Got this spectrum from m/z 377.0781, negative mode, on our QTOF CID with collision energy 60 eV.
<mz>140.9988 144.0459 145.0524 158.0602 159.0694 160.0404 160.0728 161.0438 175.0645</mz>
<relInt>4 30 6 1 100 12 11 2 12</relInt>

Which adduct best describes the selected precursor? [M-H]-. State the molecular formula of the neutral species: C18H16F2N2O3S. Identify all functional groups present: lactam, sulfonamide, benzene ring, aryl fluoride. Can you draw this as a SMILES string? CC1(C)C(=O)Nc2ccc(S(=O)(=O)N3Cc4cc(F)c(F)cc4C3)cc21.
